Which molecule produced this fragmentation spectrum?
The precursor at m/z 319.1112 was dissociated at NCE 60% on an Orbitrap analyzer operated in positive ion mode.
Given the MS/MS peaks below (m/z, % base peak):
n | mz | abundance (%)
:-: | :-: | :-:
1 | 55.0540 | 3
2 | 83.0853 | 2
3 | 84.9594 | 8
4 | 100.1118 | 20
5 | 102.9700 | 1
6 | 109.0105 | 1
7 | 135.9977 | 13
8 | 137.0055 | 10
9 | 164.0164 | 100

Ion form [M+H]+; neutral M computed as 319.1112 - 1.0073 = 318.1039.
Elemental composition C16H18N2O3S (+0.3 ppm, RDBE 9), picked from 34 formulas within 5 ppm.
Subformula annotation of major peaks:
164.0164 C8H6NOS+, loss of C8H13NO2
100.1118 C6H14N+, loss of C10H5NO3S
55.0540 C4H7+, loss of C12H12N2O3S
Putative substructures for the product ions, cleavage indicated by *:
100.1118 *N1CCCCC1C
The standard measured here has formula C16H18N2O3S and structure CC1CCCCN1C(=O)Cn1c(=O)sc2ccccc2c1=O.
